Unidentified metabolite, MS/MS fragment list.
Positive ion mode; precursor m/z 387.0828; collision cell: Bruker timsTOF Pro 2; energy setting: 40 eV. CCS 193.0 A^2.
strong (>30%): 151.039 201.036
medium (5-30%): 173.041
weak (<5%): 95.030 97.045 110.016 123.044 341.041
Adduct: [M+H]+
Precursor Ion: C16H17F2N2O5S+
Formula: C16H16F2N2O5S
Smiles: C(F)(F)Oc1ccc(C(=O)Nc2nc(C)c(C(=O)OCC)s2)cc1OC
